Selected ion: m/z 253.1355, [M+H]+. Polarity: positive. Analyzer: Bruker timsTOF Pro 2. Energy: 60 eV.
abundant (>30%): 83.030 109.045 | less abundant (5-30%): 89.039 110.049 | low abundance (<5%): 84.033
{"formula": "C13H17FN2O2", "smiles": "c1cccc(F)c1CN1CC(C)OC(C(N)=O)C1"}
